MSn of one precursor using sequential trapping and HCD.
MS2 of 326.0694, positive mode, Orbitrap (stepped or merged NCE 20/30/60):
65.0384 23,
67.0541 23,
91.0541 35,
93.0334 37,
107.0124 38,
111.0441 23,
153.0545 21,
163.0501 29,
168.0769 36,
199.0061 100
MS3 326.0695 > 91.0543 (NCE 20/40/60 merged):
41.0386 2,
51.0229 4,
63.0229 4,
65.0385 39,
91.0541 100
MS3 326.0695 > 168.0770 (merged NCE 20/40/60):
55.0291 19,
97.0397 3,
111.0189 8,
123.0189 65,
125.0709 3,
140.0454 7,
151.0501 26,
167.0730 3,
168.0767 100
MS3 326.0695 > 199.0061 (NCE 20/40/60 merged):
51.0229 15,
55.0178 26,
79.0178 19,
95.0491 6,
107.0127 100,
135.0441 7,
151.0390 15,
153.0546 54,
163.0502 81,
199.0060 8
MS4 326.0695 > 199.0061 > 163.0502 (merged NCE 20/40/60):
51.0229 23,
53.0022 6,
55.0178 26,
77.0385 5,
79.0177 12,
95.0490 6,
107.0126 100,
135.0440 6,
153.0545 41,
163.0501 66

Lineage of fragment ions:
C14H16NO6S+ -(C7H9NO6S)-> C7H7+
C14H16NO6S+ -(C6H9NO2)-> C8H7O4S+
- What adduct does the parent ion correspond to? [M+H]+
- State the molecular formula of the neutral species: C14H15NO6S
- Tentative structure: O=C(O)C1C=CC(NS(=O)(=O)c2ccc3c(c2)OCCO3)C1
